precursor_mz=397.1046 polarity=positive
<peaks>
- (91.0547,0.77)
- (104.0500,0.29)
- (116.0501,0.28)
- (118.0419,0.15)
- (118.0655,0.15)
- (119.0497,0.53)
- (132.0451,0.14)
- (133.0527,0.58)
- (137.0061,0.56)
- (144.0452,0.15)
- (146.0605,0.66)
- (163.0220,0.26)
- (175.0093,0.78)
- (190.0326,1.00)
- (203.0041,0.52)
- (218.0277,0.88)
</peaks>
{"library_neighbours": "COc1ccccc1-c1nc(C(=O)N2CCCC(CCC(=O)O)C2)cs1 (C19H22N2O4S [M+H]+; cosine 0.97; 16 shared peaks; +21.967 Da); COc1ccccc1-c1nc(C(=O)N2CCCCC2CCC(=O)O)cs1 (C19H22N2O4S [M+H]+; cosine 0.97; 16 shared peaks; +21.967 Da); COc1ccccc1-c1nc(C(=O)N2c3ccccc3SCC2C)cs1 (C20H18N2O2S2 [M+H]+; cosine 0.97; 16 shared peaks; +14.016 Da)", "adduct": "[M+H]+", "formula": "C21H20N2O2S2", "groups": "amide, methoxy, thioether, benzene ring, thiazole", "smiles": "COc1ccccc1-c1nc(C(=O)N2CC(C)CSc3ccccc32)cs1", "instrument": "Bruker timsTOF Pro 2", "collision_energy": "60 eV", "ccs": "191.6"}
